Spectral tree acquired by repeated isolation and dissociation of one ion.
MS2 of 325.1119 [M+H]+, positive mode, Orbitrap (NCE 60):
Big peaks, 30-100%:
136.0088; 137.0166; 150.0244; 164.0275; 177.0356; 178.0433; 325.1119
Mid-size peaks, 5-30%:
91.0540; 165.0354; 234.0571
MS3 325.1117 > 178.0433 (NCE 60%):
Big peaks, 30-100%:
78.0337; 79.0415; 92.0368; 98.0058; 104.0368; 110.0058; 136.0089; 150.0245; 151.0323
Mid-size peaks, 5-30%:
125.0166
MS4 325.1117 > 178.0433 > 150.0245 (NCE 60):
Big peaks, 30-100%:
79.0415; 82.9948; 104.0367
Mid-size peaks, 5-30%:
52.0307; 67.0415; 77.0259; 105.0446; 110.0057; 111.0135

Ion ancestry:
C17H17N4OS+ -(C9H9NO)-> C8H8N3S+ -(CH2N)-> C7H6N2S+
Predicted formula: C17H16N4OS
Which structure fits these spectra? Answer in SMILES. O=C1CN(c2nc3cnccc3s2)CCN1Cc1ccccc1
